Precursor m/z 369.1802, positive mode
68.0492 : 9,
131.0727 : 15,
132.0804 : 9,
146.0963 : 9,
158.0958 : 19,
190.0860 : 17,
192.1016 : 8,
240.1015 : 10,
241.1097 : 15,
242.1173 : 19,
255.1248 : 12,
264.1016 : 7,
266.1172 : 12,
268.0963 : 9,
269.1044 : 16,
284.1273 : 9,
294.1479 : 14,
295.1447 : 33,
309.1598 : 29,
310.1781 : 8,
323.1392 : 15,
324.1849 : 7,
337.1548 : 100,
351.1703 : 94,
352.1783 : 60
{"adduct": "[M+H]+", "neutral_mass": "368.1736", "candidate_formulas": "C9H24F4N8OS (-0.2 ppm), C21H24N2O4 (-1.9 ppm), C11H26Cl2N10 (+2.8 ppm), C10H25F4N6O2P (+4.5 ppm); 34 CHNOPSFCl formulas within 5 ppm", "formula": "C21H24N2O4", "precursor_ion": "C21H25N2O4+", "neutral_losses": "H2O (water) to 351.1703, CH4O (methanol) to 337.1548", "smiles": "c1c(OC)c(OC)cc2c1C1CC[N+]3([O-])CC=CC45CCC1C43N2C(=O)C5", "instrument": "Orbitrap ID-X", "collision_energy": "NCE 60"}
